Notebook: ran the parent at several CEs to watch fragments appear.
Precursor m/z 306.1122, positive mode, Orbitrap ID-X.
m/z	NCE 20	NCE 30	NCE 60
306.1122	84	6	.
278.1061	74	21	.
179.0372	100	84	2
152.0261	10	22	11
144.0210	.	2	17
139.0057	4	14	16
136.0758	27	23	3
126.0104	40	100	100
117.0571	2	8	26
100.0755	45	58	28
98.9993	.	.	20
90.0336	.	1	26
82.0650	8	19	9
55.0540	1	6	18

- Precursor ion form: [M+H]+
- Can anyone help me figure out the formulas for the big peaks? 126.0104 C6H5ClN+; 100.0755 C5H10NO+; 90.0336 C6H4N+; 82.0650 C5H8N+; 55.0540 C4H7+
- What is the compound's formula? C14H16ClN5O
- Structure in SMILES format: O=C1CCCCN1Cc1cn(Cc2cncc(Cl)c2)nn1
